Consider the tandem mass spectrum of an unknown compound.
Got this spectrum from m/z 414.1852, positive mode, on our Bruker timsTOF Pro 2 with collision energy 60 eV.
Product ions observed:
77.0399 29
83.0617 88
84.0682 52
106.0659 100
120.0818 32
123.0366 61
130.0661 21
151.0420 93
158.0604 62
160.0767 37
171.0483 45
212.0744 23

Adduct [M+H]+ -> M = 414.1852 - 1.0073 = 413.1779 Da
Of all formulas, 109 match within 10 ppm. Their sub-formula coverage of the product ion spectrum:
C22H25ClFN5 -0.8 ppm, 100%
C20H21F2N7O +0.9 ppm, 100%
C22H27N3O3S +1.5 ppm, 100%
C17H22F3N7O2 -1.9 ppm, 100%
Fragment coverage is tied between C20H21F2N7O and C22H25ClFN5; the assignment is C20H21F2N7O (+0.9 ppm, RDBE 13).
What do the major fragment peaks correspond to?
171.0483 C6H5F2N4+, loss of C14H17N3O
160.0767 C10H10NO+, loss of C10H12F2N6
158.0604 C10H8NO+, loss of C10H14F2N6
84.0682 C4H8N2+, loss of C16H14F2N5O
83.0617 C4H7N2+, loss of C16H15F2N5O
Substructures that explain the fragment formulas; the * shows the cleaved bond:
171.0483 *c1ccc2nnc(C(F)F)n2n1
160.0767 *C1CCN(c2ccccc2)C1=O
158.0604 *C1CCN(c2ccccc2)C1=O
84.0682 *N1CCN(*)CC1
Confirmed: O=C1C(N2CCN(c3ccc4nnc(C(F)F)n4n3)CC2)CCN1c1ccccc1 (C20H21F2N7O).
